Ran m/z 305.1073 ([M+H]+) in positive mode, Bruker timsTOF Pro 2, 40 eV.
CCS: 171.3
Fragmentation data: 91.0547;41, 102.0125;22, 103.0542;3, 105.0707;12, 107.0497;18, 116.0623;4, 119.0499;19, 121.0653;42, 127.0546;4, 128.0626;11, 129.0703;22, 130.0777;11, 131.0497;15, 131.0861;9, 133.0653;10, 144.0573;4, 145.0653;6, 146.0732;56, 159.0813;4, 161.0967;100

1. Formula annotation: C14H16N4O2S
2. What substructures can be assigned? methoxy; urea; benzene ring
3. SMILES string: N(C(=O)NC(c1ccc(OC)cc1)C1CC1)c1cnns1
